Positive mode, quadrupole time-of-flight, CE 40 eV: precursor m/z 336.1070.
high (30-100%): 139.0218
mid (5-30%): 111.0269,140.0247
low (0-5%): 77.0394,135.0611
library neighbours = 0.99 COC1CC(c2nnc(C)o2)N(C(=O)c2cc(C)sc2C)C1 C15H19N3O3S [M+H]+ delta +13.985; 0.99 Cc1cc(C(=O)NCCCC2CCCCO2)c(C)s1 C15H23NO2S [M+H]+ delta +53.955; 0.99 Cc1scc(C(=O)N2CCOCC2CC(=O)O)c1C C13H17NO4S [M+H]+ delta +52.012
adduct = [M+H]+
neutral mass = 335.0991
candidate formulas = C17H18FNO3S (+1.7 ppm), C9H23ClN3O6P (-4.7 ppm), C14H22FNO3S2 (-8.3 ppm), C8H22ClN5O5S (-9.8 ppm); 74 CHNOPSFCl formulas within 10 ppm
formula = C17H18FNO3S
fragments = 111.0269 C6H7S+
smiles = Cc1cc(C(=O)NCC(Cc2cccc(F)c2)C(=O)O)c(C)s1
